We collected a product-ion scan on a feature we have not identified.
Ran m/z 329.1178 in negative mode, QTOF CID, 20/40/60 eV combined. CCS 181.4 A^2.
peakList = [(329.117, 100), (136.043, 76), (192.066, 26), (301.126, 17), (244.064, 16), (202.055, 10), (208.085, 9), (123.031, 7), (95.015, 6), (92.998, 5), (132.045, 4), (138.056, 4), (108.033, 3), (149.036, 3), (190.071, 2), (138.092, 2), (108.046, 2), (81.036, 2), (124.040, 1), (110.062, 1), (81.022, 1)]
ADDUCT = [M-H]-
NEUTRAL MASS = 330.1249
PRECURSOR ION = C14H21N2O5S-
FRAGMENTS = 301.126 C13H21N2O4S-; 244.064 C10H14NO4S-; 202.055 C8H12NO3S-; 192.066 C10H10NO3-; 136.043 C4H10NO2S-; 132.045 C8H6NO-; 95.015 C5H3O2-; 92.998 C5HO2-
NEUTRAL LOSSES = CO (carbon monoxide) to 301.126
FORMULA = C14H22N2O5S
RDBE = 5
GROUPS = amide; alcohol; sulfonamide; furan
SMILES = CCC1(O)CN(C(=O)c2ccc(S(=O)(=O)NC(C)(C)C)o2)C1
